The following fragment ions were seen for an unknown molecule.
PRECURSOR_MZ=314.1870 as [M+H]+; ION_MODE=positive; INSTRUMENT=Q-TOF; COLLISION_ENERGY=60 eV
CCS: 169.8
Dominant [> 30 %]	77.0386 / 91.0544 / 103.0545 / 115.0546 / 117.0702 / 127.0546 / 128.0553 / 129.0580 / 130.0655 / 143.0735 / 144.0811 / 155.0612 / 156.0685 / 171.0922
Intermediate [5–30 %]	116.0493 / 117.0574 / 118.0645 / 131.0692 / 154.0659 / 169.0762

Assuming [M+H]+, what neutral mass results? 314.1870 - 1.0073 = 313.1797 Da.
Q: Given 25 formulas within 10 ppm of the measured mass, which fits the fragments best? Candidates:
C11H23N9S 0.0 ppm, 71%
C9H25FN7O2P +1.9 ppm, 58%
C18H23N3O2 +2.2 ppm, 97%
C11H20FN9O +7.1 ppm, 78%
C13H21F2N7 -9.3 ppm, 74%
The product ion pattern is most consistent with C18H23N3O2 (mass error +2.2 ppm, RDBE 9).
Given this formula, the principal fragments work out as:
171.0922 C11H11N2+, loss of C7H13NO2
156.0685 C10H8N2+, loss of C8H16NO2
144.0811 C10H10N+, loss of C8H14N2O2
143.0735 C10H9N+, loss of C8H15N2O2
130.0655 C9H8N+, loss of C9H16N2O2
103.0545 C8H7+, loss of C10H17N3O2
77.0386 C6H5+, loss of C12H19N3O2; phenyl
Putative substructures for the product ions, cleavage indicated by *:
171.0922 *C(C)c1cccc(-n2cccn2)c1
156.0685 *C(*)c1cccc(-n2cccn2)c1
103.0545 *c1cccc(C(*)C)c1
77.0386 *c1cccc(*)c1
Spectrum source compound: CC(NC(=O)C1(C)CCOCC1)c1cccc(-n2cccn2)c1, C18H23N3O2.
